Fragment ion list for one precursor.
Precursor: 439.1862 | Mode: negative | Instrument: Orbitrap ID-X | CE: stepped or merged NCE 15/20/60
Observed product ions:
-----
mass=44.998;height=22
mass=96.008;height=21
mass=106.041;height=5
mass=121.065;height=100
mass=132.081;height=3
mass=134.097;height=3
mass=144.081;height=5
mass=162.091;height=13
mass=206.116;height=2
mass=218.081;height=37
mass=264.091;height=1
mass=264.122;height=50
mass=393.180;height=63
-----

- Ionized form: [M+HCOO]-
- Anyone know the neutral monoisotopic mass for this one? 394.1893
- Formula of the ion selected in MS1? C24H27N2O6-
- Note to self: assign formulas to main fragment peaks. 393.180 C23H25N2O4-, 264.122 C14H18NO4-, 218.081 C12H12NO3-, 121.065 C8H9O-, 44.998 CHO2-
- Label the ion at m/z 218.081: C12H12NO3-
- Neutral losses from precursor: CH2O2 (formic acid from the adduct) to 393.180
- Elemental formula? C23H26N2O4
- Sum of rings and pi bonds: 12
- What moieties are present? ester, amide, benzene ring, indole
- In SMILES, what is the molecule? CCOC(=O)C(Cc1c[nH]c2ccccc12)NC(=O)COc1ccc(CC)cc1
